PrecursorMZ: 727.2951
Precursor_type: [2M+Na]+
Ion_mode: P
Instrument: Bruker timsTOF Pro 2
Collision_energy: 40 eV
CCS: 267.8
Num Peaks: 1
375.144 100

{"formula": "C19H20N4O3", "smiles": "c1cc2c(cc1C(=O)NCC(CC)(C(=O)O)c1ccccc1)nnn2C"}
